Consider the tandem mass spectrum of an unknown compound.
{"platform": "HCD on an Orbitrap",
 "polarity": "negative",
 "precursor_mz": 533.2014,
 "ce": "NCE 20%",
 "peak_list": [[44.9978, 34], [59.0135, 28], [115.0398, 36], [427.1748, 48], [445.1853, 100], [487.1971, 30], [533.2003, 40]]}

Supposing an [M+HCOO]- ion, M works out to 533.2014 - 44.9982 = 488.2032 Da.
Entry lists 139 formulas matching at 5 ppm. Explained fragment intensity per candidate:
C25H27F3N4O3 -0.7 ppm, 100%
C20H33N4O8P -0.8 ppm, 100%
C21H33ClN4O7 -1.2 ppm, 100%
C26H32O9 -2.9 ppm, 100%
Candidate C26H32O9 preferred (-2.9 ppm, RDBE 11); candidates such as C25H27F3N4O3 achieve the same coverage only with more heteroatom kinds.
What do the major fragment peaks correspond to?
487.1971 C26H31O9-, loss of formic acid from the adduct (CH2O2)
445.1853 C24H29O8-, loss of C3H4O3
427.1748 C24H27O7-, loss of C3H6O4
115.0398 C5H7O3-, loss of C22H26O8
59.0135 C2H3O2-, loss of C25H30O9; acetate or sugar cross-ring ion
44.9978 CHO2-, loss of C26H32O9
Fragment-to-structure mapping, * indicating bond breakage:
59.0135 *CC(=O)O*
Identified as CC1(C)OC(=O)CC(O)C2(C)C1CC(=O)C1(C)C2C(O)CC2(C)C(c3ccoc3)OC(=O)C3OC321 (molecular formula C26H32O9).
Which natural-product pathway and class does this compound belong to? Terpenoids > Triterpenoids > Limonoids
Documented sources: Clausena excavata
